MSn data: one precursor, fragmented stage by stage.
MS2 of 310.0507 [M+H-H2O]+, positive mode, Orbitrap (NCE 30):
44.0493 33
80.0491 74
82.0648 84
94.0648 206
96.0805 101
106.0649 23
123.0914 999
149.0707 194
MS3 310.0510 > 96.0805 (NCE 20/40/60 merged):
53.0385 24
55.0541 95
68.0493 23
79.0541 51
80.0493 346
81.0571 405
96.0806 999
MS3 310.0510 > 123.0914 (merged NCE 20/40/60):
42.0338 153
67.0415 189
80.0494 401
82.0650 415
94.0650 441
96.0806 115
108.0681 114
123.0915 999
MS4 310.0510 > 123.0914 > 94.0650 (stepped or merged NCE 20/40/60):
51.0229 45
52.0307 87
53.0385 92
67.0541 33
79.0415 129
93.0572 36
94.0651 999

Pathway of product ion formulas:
C14H14Cl2N3O+ -(C8H4Cl2N2O)-> C6H10N+
C14H14Cl2N3O+ -(C7H3Cl2NO)-> C7H11N2+ -(CH3N)-> C6H8N+
Neutral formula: C14H15Cl2N3O2
Tentative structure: Cn1cccc1C(O)CNC(=O)Nc1ccc(Cl)c(Cl)c1
